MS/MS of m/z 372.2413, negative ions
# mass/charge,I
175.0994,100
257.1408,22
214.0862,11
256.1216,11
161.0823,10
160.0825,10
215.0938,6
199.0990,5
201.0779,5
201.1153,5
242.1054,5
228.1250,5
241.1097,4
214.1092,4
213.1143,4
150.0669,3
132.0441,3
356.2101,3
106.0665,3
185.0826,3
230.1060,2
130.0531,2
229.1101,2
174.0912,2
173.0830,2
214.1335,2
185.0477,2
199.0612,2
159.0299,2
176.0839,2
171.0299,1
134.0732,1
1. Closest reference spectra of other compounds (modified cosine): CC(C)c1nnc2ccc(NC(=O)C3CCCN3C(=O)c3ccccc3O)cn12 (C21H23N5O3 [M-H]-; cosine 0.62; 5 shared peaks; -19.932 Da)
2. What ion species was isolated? [M-H]-
3. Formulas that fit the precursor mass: C20H31N5O2 (+2.1 ppm), C19H36ClN3O2 (-2.8 ppm), C20H39NOS2 (+3.4 ppm), C17H35N5O2S (-6.9 ppm), C12H32FN7O5 (+9.9 ppm); 20 CHNOPSFCl formulas within 10 ppm
4. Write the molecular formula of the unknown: C20H31N5O2
5. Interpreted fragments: 257.1408 C14H17N4O-, 256.1216 C13H14N5O-, 215.0938 C11H11N4O-, 175.0994 C9H11N4-, 161.0823 C8H9N4-
6. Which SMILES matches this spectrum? CCC(CC)C(C(=O)Nc1ccc2nnc(C(C)C)n2c1)N1CCOCC1
7. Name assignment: 3-ethyl-2-(morpholin-4-yl)-N-[3-(propan-2-yl)-[1,2,4]triazolo[4,3-a]pyridin-6-yl]pentanamide
8. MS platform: Bruker timsTOF Pro 2
9. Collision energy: 60 eV
10. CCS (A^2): 201.3
